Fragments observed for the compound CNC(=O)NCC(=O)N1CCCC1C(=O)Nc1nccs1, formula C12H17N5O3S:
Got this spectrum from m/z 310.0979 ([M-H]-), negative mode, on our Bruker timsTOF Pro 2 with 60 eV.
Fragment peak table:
dominant: 138.0676 [C6H8N3O-]
intermediate: 97.9947 [C3H2N2S-]	99.0020 [C3H3N2S-]	110.0361 [C4H4N3O-]	162.0672	196.0549 [C8H10N3OS-]
minor: 140.0050	153.0672 [C7H9N2O2-]
